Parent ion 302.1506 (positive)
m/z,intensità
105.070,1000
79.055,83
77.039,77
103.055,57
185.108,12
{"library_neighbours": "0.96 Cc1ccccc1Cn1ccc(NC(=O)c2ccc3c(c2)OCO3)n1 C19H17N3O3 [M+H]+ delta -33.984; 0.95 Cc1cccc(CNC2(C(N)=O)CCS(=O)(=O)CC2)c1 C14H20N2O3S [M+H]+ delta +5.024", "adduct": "[M+H]+", "neutral_mass": "301.1426", "candidate_formulas": "C16H19N3O3 (+2.3 ppm), C10H21F2N3O5 (-5.3 ppm), C14H16FN7 (-6.0 ppm), C11H19F4N3O2 (+6.6 ppm), C11H25F2N3S2 (-8.2 ppm); 30 CHNOPSFCl formulas within 10 ppm", "formula": "C16H19N3O3", "smiles": "n1cccn1CC(=O)N(CC(=O)OC)Cc1ccccc1C", "instrument": "Bruker timsTOF Pro 2", "collision_energy": "40 eV", "ccs": "167.9"}
